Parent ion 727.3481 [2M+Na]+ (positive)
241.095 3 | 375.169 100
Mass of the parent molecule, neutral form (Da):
352.1787
Best-fit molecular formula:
C21H24N2O3
Major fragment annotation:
375.169 C21H24N2NaO3+
What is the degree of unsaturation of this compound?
11
Annotated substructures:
amide; lactam; methoxy; benzene ring
Structural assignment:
COc1ccccc1C(C)N(C)C(=O)c1cccc(N2CCCC2=O)c1
Instrument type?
Bruker timsTOF Pro 2
CE:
20/40/60 eV combined
CCS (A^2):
268.9
